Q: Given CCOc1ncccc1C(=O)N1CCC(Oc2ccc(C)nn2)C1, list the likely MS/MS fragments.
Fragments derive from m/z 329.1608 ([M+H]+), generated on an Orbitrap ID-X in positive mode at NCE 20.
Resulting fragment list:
above 30% of base peak: m/z 70.065 [C4H8N+]; 150.055 [C8H8NO2+]; 191.082 [C10H11N2O2+]
5-30%: m/z 111.055 [C5H7N2O+]; 139.086 [C7H11N2O+]; 140.034; 163.087 [C9H11N2O+]; 219.113 [C12H15N2O2+]; 329.162 [C17H21N4O3+]
below 5%: m/z 122.023 [C6H4NO2+]
